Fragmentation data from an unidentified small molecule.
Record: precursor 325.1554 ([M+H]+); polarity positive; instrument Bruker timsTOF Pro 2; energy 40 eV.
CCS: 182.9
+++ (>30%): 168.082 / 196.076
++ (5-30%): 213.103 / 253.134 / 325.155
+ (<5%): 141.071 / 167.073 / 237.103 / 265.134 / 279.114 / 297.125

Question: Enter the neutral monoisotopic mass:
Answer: 324.1474
Question: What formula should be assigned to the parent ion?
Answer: C19H21N2O3+
Question: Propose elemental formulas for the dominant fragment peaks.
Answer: 297.125 C17H17N2O3+, 279.114 C17H15N2O2+, 253.134 C16H17N2O+, 213.103 C13H13N2O+, 196.076 C13H10NO+, 168.082 C12H10N+
Question: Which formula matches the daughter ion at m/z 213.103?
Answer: C13H13N2O+
Question: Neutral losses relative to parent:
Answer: C2H4 (ethylene) to 297.125
Question: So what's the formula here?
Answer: C19H20N2O3
Question: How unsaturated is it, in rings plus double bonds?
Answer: 11
Question: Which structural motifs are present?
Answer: carboxylic acid, amide, benzene ring, pyridine
Question: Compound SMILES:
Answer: Cc1nc(-c2ccccc2)ccc1C(=O)NC1(CC(=O)O)CCC1
